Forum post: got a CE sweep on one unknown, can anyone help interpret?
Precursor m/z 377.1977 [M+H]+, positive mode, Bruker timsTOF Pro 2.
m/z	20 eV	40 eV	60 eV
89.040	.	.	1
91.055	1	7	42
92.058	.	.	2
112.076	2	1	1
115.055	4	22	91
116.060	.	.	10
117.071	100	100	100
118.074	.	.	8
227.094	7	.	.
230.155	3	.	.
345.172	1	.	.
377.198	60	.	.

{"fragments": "117.071 C9H9+, 115.055 C9H7+, 91.055 C7H7+", "formula": "C22H24N4O2", "name": "2-{5-[4-methoxy-1-(3-phenylprop-2-en-1-yl)piperidin-4-yl]-1,2,4-oxadiazol-3-yl}pyridine", "smiles": "COC1(c2nc(-c3ccccn3)no2)CCN(CC=Cc2ccccc2)CC1"}
